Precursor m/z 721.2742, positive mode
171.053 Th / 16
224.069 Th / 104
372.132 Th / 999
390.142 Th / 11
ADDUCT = [2M+Na]+
FORMULA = C20H19N3O3
SMILES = COc1cccc(-c2noc(C3Cc4ccccc4CN3C(C)=O)n2)c1
INSTRUMENT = Bruker timsTOF Pro 2
COLLISION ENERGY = 40 eV
CCS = 256.8
